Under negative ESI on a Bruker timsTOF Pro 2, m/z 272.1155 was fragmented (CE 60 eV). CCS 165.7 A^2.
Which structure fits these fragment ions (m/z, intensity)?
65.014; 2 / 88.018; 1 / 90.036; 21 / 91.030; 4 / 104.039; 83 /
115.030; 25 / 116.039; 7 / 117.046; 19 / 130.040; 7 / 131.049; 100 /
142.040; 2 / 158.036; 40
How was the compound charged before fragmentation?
[M-H]-
What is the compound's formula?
C13H15N5O2
Elucidated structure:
C1CC(C(=O)Nc2cccc(-n3cnnn3)c2)CCO1
